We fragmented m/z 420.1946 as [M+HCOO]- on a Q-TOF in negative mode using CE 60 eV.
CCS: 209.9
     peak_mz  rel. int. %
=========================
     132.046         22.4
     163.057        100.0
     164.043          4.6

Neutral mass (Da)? 375.1958
Which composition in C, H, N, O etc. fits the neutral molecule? C20H26FN3O3
Fragment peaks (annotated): 163.057 C10H8FO-
Tentative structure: CC(C)(C)c1noc(CCCC(=O)NC2CCCOc3cc(F)ccc32)n1
Identity: 4-(3-tert-butyl-1,2,4-oxadiazol-5-yl)-N-(8-fluoro-2,3,4,5-tetrahydro-1-benzoxepin-5-yl)butanamide
